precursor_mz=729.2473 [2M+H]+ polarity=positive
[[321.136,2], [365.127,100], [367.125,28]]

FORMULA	C18H21ClN2O4
SMILES	O=C(Cc1cccc(Cl)c1)N1CCN(C(=O)C2(C(=O)O)CCC2)CC1
NAME	1-{4-[2-(3-chlorophenyl)acetyl]piperazine-1-carbonyl}cyclobutane-1-carboxylic acid
INSTRUMENT	Bruker timsTOF Pro 2
COLLISION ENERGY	20 eV
CCS	251.5
